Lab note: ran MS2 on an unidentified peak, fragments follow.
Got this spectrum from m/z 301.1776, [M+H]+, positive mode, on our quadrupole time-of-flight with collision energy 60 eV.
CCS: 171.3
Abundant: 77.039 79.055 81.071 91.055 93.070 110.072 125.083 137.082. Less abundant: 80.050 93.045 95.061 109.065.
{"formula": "C15H20N6O", "smiles": "Cc1nnc(C23CCCC2CN(c2nnc(C)c(C)n2)C3)o1"}
